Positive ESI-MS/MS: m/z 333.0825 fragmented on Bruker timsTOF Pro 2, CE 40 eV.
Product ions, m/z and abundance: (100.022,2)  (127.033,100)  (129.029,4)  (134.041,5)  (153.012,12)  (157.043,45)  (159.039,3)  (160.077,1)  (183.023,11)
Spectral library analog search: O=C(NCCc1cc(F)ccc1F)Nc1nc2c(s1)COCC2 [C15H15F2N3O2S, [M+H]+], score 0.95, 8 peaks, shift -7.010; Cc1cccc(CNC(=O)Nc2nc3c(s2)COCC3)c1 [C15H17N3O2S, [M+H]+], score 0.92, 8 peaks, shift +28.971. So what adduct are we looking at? [M+H]+. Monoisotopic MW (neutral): 332.0743. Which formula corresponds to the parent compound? C15H13FN4O2S. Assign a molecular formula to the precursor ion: C15H14FN4O2S+. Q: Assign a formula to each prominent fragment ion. 183.023 C7H7N2O2S+; 157.043 C6H9N2OS+; 153.012 C6H5N2OS+; 134.041 C8H5FN+; 127.033 C5H7N2S+. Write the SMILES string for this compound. N#Cc1ccc(F)c(CNC(=O)Nc2nc3c(s2)COCC3)c1.
